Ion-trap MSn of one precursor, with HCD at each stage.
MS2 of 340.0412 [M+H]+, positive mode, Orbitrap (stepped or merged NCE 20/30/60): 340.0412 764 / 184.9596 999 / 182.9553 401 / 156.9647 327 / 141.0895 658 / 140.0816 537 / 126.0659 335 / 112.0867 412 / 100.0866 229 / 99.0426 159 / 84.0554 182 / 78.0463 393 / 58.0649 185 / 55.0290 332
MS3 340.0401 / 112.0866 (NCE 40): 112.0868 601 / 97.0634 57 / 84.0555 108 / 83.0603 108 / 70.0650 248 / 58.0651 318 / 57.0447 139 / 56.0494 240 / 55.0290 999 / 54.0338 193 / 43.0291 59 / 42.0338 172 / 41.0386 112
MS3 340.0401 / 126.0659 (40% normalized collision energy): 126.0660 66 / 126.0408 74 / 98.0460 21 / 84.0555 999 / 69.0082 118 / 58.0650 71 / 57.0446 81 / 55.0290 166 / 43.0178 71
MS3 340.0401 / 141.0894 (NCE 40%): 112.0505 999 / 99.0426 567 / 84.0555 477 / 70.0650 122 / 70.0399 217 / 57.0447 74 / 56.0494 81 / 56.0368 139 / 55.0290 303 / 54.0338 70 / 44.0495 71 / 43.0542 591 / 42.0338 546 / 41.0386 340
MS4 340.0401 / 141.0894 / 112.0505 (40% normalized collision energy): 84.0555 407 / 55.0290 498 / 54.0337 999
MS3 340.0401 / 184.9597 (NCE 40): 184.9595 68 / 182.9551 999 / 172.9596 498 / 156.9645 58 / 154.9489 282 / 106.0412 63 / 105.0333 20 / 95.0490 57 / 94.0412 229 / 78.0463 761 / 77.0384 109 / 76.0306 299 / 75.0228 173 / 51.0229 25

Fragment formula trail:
C12H15BrN5O2+, minus C5H9N5O gives C7H6BrO+
Molecular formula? C12H14BrN5O2
Translate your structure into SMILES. CCCn1nnnc1NC(=O)COc1ccc(Br)cc1
